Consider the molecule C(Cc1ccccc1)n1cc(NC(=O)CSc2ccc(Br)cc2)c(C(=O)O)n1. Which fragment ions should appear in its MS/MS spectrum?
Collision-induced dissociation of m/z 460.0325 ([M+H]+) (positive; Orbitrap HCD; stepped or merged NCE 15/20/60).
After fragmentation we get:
#1 mz 232.108 | intensity 100 | ann C12H14N3O2+
#2 mz 105.070 | intensity 84 | ann C8H9+
#3 mz 122.018 | intensity 61 | ann C7H6S+
#4 mz 200.937 | intensity 9 | ann C7H6BrS+
#5 mz 442.023 | intensity 8 | ann C20H17BrN3O2S+
#6 mz 119.085 | intensity 6
#7 mz 214.098 | intensity 5 | ann C12H12N3O+
#8 mz 103.054 | intensity 4 | ann C8H7+
